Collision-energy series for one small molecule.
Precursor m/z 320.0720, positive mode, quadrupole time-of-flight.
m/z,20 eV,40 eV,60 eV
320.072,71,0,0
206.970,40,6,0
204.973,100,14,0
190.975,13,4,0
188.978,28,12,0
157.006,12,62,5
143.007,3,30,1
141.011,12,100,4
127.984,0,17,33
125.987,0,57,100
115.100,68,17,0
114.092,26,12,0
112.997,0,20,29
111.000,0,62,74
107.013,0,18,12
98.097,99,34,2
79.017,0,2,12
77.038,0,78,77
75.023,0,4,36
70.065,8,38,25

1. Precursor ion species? [M+H]+
2. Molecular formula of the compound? C13H18ClNO4S
3. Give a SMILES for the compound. COc1cc(S(=O)(=O)N2CC(C)OC(C)C2)ccc1Cl
